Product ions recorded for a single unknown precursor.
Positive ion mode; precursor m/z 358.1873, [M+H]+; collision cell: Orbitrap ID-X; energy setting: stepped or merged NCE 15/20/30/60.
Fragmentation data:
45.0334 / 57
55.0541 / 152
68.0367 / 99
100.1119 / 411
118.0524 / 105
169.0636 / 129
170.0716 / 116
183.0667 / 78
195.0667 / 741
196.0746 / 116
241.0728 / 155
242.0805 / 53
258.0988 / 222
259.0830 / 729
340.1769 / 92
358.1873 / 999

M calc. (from [M+H]+): 358.1873 - 1.0073 = 357.1800 Da
A 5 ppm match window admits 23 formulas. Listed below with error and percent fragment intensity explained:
C18H23N5O3 -0.2 ppm, 98%
C10H25ClFN9O2 -1.0 ppm, 62%
C10H27N7O5S +1.6 ppm, 64%
C15H32FNO3S2 -2.1 ppm, 86%
m/z 169.0636 fits C10H7N3+ from C18H23N5O3 but has no sub-formula in C15H32FNO3S2.
C18H23N5O3 (-0.2 ppm, RDBE 10) gives the best fit to the product ions.
Product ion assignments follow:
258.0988 C12H12N5O2+, loss of C6H12O
241.0728 C12H9N4O2+, loss of C6H15NO
195.0667 C11H7N4+, loss of C7H17NO3
170.0716 C10H8N3+, loss of C8H16N2O3
169.0636 C10H7N3+, loss of C8H17N2O3
100.1119 C6H14N+, loss of C12H10N4O3
55.0541 C4H7+, loss of C14H17N5O3
Result: Olorinab | C18H23N5O3 | CC(C)(C)C(CO)NC(=O)c1nn(-c2c[n+]([O-])ccn2)c2c1CC1CC21
